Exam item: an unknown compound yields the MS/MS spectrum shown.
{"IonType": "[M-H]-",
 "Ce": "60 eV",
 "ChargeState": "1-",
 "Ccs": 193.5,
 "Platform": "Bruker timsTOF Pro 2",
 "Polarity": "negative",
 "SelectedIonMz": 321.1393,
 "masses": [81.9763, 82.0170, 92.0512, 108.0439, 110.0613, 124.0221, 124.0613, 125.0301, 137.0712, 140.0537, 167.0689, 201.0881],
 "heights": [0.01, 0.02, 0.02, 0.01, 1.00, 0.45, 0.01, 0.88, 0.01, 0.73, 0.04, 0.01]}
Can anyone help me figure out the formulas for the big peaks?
167.0689 C7H9N3O2-, 140.0537 C7H10NS-, 125.0301 C6H7NS-, 124.0221 C6H6NS-, 110.0613 C6H8NO-
What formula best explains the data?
C15H22N4O2S
What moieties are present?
urea, thiazole
Give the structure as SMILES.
CC(C)c1cc(NC(=O)NCc2nc(C(C)(C)C)cs2)no1
